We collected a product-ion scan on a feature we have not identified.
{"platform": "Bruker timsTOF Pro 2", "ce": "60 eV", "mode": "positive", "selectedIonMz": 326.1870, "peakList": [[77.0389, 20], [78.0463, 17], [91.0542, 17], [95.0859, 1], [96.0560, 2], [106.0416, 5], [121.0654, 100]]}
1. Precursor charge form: [M+H-H2O]+
2. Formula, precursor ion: C19H24N3O2+
3. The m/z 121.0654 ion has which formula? C8H9O+
4. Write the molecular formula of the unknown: C19H25N3O3
5. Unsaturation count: 9
6. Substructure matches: urea, benzene ring, morpholine
7. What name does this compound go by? 2-benzyl-N-[1-(3,5-dimethyl-1,2-oxazol-4-yl)ethyl]morpholine-4-carboxamide
8. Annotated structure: Cc1noc(C)c1C(C)NC(=O)N1CCOC(Cc2ccccc2)C1
